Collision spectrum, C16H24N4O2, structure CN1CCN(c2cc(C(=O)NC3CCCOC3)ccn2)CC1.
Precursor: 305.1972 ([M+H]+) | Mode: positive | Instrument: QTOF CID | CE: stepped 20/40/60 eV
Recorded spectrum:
mz | 78.035 | 119.061 | 120.069 | 121.041 | 121.077 | 147.057 | 149.072 | 164.082 | 190.098 | 248.140 | 274.156 | 305.198
Abundance | 2 | 6 | 7 | 4 | 4 | 6 | 3 | 41 | 4 | 100 | 5 | 85
annotation | C5H4N+ | C7H7N2+ | C7H8N2+ | C6H5N2O+ | C7H9N2+ | C8H7N2O+ | C8H9N2O+ | C8H10N3O+ | C10H12N3O+ | C13H18N3O2+ | C15H20N3O2+ | C16H25N4O2+
Ion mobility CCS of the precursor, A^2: 182.8
